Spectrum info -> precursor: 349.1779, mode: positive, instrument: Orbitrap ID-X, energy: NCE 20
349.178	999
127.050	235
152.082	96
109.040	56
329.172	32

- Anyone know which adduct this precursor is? [M+H]+
- Write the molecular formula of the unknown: C16H21FN6O2
- Peak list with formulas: 329.172 C16H21N6O2+; 152.082 C7H10N3O+; 109.040 C5H5N2O+
- Precursor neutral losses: FH (hydrogen fluoride) to 329.172
- What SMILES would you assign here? CC(C)c1nc(N2CCN(C(=O)c3cn(C)cn3)CC2)[nH]c(=O)c1F
